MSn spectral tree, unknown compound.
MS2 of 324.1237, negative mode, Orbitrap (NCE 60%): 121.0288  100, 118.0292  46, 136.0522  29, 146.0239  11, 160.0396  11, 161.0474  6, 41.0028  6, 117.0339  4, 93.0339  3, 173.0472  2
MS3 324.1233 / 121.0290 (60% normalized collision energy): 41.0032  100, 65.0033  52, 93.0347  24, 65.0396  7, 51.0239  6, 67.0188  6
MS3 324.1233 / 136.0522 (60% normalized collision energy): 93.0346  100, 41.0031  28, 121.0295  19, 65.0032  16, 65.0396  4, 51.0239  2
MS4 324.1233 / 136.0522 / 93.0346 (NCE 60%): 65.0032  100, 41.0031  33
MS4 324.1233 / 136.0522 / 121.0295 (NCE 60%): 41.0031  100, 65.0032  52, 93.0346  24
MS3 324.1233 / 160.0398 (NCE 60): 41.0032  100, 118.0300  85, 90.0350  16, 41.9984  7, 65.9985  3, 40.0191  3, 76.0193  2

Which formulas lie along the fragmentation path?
C19H18NO4-, minus C12H13NO2 gives C7H5O2-
C19H18NO4-, minus C11H10NO2 gives C8H8O2-, minus C2H3O gives C6H5O-
C19H18NO4-, minus C11H10NO2 gives C8H8O2-, minus CH3 gives C7H5O2-
C19H18NO4-, minus C10H12O2 gives C9H6NO2-
So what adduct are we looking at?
[M-H]-
Top-ranked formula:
C19H19NO4
Deduced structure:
C(Cc1ccc(OC)c(OC)c1)Nc1cc(=O)oc2ccccc12
